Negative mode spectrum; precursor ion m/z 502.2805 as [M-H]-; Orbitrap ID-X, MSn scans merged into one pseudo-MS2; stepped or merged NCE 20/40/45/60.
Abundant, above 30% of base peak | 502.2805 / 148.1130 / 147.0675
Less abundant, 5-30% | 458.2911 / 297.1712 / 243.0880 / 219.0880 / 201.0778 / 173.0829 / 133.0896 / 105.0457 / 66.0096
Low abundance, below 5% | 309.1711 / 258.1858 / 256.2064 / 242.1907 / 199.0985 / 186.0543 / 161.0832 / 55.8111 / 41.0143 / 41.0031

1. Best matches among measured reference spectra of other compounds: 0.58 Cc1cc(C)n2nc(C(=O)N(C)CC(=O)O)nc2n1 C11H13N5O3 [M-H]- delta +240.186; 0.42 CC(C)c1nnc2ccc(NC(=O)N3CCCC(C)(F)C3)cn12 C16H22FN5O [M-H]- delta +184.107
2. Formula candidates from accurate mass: C25H41F3N3O2P (-2.1 ppm), C26H41ClF3N3O (-2.5 ppm), C21H38F5N5O3 (-3.4 ppm), C29H37N5O3 (-3.7 ppm), C24H42F5NO2S (+4.2 ppm); 65 CHNOPSFCl formulas within 5 ppm
3. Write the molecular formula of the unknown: C29H37N5O3
4. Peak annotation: 458.2911 C28H36N5O-, 243.0880 C12H11N4O2-, 201.0778 C10H9N4O-, 148.1130 C10H14N-, 147.0675 C7H7N4-
5. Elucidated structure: CCc1cc(CCC2(C3CCCC3)CC(O)=C(Cc3nc4nc(C)cc(C)n4n3)C(=O)O2)cc(CC)n1
6. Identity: Filibuvir
